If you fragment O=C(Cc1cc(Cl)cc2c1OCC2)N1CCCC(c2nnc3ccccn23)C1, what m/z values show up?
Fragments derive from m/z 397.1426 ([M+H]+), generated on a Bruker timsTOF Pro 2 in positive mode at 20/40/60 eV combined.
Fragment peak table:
strong (>30%): 174.103 [C10H12N3+] 203.130 397.144 [C21H22ClN4O2+]
medium (5-30%): 139.032 [C8H8Cl+] 146.072 [C8H8N3+] 167.027 [C9H8ClO+]
weak (<5%): 132.057 133.065 [C9H9O+] 134.072 186.104 379.133 [C21H20ClN4O+]
CCS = 179.2
